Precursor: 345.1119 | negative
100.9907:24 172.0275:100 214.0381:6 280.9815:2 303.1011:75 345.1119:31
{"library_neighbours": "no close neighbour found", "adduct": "[M-H]-", "candidate_formulas": "C9H23ClN6O4S (+0.5 ppm), C12H24F2N2O3S2 (-1.3 ppm), C17H19ClN4O2 (-1.4 ppm), C12H19ClF4N4O (+2.4 ppm); 44 CHNOPSFCl formulas within 5 ppm", "formula": "C17H19ClN4O2", "fragments": "303.1011 C15H16ClN4O-; 172.0275 C6H7ClN3O-; 100.9907 C3H2ClN2-", "rdbe": "10", "smiles": "CC(=O)N1CCC(NC(=O)CCn2cc(Cl)cn2)c2ccccc21", "instrument": "Orbitrap ID-X", "collision_energy": "20% (normalized)"}
